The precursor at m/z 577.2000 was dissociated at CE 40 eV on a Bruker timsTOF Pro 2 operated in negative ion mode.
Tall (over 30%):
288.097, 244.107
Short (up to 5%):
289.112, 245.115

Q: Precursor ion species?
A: [2M-H]-
Q: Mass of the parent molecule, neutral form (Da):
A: 289.1038
Q: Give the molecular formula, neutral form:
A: C12H14F3N3O2
Q: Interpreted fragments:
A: 288.097 C12H13F3N3O2-, 244.107 C11H13F3N3-
Q: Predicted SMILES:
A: Cc1nc(N2CCCC(C(=O)O)C2)cc(C(F)(F)F)n1
